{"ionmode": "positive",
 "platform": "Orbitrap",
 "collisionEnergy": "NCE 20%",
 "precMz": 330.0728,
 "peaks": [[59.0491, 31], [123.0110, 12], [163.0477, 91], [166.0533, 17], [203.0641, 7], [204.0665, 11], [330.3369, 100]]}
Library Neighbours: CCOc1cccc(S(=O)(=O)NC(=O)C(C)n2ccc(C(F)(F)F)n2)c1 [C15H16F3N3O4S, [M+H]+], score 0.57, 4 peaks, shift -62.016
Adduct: [M+H]+
Neutral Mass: 329.0657
Candidate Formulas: C10H14F3N3O4S (-0.6 ppm), C16H7N7O2 (-1.8 ppm), C10H18Cl2FN5S (+3.4 ppm); 42 CHNOPSFCl formulas within 5 ppm
Formula: C10H14F3N3O4S
